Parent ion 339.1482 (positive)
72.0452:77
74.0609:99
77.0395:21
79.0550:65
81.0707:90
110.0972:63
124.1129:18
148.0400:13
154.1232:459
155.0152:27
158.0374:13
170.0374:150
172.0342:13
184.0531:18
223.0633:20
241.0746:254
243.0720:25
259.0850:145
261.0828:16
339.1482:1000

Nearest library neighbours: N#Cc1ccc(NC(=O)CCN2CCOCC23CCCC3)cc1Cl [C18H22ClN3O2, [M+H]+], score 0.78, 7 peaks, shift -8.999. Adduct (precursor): [M+H]+. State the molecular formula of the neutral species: C17H23ClN2O3. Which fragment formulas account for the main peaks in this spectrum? 241.0746 C11H14ClN2O2+, 170.0374 C8H9ClNO+, 154.1232 C9H16NO+. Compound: N-(3-chloro-4-methoxyphenyl)-2-{6-oxa-9-azaspiro[4.5]decan-9-yl}acetamide. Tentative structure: COc1ccc(NC(=O)CN2CCOC3(CCCC3)C2)cc1Cl. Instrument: Bruker timsTOF Pro 2. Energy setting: stepped 20/40/60 eV. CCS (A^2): 187.3.
